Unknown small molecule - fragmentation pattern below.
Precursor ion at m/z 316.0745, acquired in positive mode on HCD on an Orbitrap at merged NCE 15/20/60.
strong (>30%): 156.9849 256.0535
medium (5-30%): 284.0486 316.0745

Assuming [M+H]+, what neutral mass results? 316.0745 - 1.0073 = 315.0672 Da.
Formula: C14H15ClFNO4, -0.4 ppm, RDBE 7 (one of 33 candidates at 5 ppm).
So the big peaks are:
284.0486 C13H12ClFNO3+, loss of methanol (CH4O)
256.0535 C12H12ClFNO2+, loss of C2H4O2
156.9849 C7H3ClFO+, loss of C7H13NO3
Correct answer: COC(=O)C1CC(OC)CN1C(=O)c1ccc(F)cc1Cl with formula C14H15ClFNO4
